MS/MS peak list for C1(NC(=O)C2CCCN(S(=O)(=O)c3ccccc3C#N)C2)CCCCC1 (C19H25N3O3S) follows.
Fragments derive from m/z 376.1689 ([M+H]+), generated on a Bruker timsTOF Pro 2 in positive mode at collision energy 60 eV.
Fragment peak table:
82.067[9%] "C5H8N+"
83.074[13%] "C5H9N+"
83.087[5%] "C6H11+"
84.082[10%] "C5H10N+"
102.035[100%] "C7H4N+"
120.045[5%] "C7H6NO+"
129.046[3%]
130.041[32%]
150.002[7%] "C7H4NOS+"
157.077[5%]
165.997[43%] "C7H4NO2S+"
167.075[3%]
183.024[8%]
195.023[10%]
221.039[6%]
249.070[10%] "C12H13N2O2S+"
Collision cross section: 189.2
